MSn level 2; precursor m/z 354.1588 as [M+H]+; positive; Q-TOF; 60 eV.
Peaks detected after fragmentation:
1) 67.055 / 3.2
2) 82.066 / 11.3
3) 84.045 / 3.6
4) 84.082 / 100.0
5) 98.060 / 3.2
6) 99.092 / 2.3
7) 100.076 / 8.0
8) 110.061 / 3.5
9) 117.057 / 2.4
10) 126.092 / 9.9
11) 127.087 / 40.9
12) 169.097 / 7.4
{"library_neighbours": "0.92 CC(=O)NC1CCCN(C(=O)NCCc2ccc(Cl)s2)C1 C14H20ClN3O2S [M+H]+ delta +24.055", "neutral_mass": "353.1506", "formula": "C17H24ClN3O3", "diagnostic_ions": "84.082 = tetrahydropyridinium (piperidine type)", "groups": "amide, methoxy, urea, benzene ring, piperidine, aryl chloride", "smiles": "COC(CNC(=O)N1CCCC(NC(C)=O)C1)c1ccc(Cl)cc1"}
